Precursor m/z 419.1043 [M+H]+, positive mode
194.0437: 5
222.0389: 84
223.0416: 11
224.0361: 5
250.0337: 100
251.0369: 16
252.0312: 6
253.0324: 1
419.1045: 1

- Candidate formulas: C21H17F3N2O2S (+1.8 ppm), C14H21ClF2N2O8 (+3.8 ppm), C14H23N6O3PS2 (-9.7 ppm); 256 CHNOPSFCl formulas within 10 ppm
- Which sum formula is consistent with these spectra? C21H17F3N2O2S
- Best-matching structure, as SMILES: Cc1sc(=O)n(CC(=O)N2CCCc3c(F)cc(F)cc32)c1-c1ccc(F)cc1
- Instrument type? Bruker timsTOF Pro 2
- CE: 20 eV
- CCS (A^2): 181.4
